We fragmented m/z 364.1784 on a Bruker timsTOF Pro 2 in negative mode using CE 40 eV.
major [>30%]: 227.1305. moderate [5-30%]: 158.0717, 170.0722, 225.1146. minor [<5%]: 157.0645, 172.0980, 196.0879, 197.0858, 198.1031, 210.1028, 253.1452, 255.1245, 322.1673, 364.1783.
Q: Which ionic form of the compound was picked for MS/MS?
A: [M-H]-
Q: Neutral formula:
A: C20H23N5O2
Q: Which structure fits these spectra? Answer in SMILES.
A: CCc1onc(C)c1C(=O)N1CCCC(c2n[nH]c(-c3ccccc3)n2)C1
